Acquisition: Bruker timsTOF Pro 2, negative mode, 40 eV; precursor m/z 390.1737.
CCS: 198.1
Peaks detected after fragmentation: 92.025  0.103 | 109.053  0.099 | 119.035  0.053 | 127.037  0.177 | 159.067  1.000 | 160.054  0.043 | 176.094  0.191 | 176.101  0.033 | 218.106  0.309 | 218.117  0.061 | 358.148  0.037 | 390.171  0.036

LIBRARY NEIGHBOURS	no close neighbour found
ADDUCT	[M-H]-
FORMULA	C19H23F2N5O2
PRECURSOR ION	C19H22F2N5O2-
FRAGMENTS	358.148 C18H18F2N5O-, 218.117 C13H16NO2-, 176.094 C8H10N5-, 159.067 C8H7N4-, 127.037 C7H5F2-, 119.035 C5H3N4-, 92.025 C4H2N3-
RDBE	10
GROUPS	amide, methoxy, benzene ring, pyrrolidine, pyrimidine, aryl fluoride
SMILES	COC1CN(c2ccnc(N)n2)CC1NC(=O)CCCc1cc(F)ccc1F
